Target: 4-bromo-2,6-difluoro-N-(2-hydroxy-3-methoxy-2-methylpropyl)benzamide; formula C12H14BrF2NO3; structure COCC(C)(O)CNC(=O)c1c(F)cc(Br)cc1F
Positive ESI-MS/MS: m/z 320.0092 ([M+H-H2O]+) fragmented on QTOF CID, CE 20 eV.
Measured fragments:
85.0647 100 C5H9O+
96.0455 10
218.9257 73 C7H2BrF2O+
287.9829 78 C11H9BrF2NO+
320.0082 38 C12H13BrF2NO2+
